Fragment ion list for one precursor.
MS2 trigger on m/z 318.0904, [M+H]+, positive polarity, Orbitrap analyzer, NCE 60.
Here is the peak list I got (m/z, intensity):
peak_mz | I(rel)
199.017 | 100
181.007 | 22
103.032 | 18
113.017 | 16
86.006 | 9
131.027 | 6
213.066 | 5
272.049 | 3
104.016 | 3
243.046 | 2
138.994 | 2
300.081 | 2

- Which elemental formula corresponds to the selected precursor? C15H16N3O3S+
- What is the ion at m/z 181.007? C7H5N2O2S+
- what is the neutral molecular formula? C15H15N3O3S
- Give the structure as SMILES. CCOc1ccc(NC(=O)c2cnc3n(c2=O)CCS3)cc1
